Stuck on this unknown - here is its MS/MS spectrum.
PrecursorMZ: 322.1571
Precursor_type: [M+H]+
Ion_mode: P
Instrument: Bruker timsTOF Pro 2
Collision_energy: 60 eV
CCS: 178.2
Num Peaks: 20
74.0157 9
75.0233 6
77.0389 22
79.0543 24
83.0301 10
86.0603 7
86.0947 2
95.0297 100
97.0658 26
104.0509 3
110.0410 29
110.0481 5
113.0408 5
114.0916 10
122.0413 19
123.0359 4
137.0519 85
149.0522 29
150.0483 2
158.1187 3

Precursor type [M+H]+; M(neutral) = 322.1571 - 1.0073 = 321.1498 Da.
Note: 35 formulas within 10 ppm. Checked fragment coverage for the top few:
C9H20FN9OS +0.8 ppm, 92%
C16H20FN3O3 +3.0 ppm, 99%
C10H21FN7O2P +6.2 ppm, 92%
C9H17F2N9O2 +7.8 ppm, 92%
C11H18F3N7O -8.3 ppm, 92%
Scoring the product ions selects C16H20FN3O3 (mass error +3.0 ppm, RDBE 8).
Proposed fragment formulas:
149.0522 C8H6FN2+, loss of C8H15NO3
137.0519 C7H6FN2+, loss of C9H15NO3
114.0916 C6H12NO+, loss of C10H9FN2O2
97.0658 C6H9O+, loss of C10H12FN3O2
95.0297 C6H4F+, loss of C10H17N3O3
79.0543 C6H7+, loss of C10H14FN3O3
77.0389 C6H5+, loss of C10H16FN3O3; phenyl
Here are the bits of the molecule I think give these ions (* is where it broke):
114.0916 *N(C)C1(*)CCOCC1
97.0658 *CC1(*)CCOCC1
95.0297 *c1ccc(F)cc1
79.0543 *c1ccc(*)cc1
Hit: [4-({[3-(4-fluorophenyl)-1,2,4-oxadiazol-5-yl]methyl}(methyl)amino)oxan-4-yl]methanol, C16H20FN3O3, CN(Cc1nc(-c2ccc(F)cc2)no1)C1(CO)CCOCC1
